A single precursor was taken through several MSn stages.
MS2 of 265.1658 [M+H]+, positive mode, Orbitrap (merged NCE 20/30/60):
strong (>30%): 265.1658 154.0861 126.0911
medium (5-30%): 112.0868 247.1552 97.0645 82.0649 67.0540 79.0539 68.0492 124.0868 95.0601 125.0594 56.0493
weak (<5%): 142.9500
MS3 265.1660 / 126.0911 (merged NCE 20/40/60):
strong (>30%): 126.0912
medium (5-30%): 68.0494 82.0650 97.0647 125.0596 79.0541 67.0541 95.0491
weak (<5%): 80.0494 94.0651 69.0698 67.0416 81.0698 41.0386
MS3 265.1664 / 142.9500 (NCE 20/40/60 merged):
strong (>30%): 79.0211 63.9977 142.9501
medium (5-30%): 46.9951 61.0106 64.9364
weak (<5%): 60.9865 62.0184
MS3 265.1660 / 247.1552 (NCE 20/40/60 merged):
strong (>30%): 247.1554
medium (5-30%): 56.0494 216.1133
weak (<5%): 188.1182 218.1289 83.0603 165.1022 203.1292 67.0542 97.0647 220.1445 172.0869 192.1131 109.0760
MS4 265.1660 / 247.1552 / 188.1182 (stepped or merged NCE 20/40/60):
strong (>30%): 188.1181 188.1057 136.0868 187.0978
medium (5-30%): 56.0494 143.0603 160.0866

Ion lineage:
C13H21N4O2+, minus C6H9N3O gives C7H12NO+
C13H21N4O2+, minus H2O gives C13H19N4O+, minus C2H5NO gives C11H14N3+
Formula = C13H20N4O2
Smiles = n1(C)ncc(NC(=O)C23CNCC2CCOC3)c1C
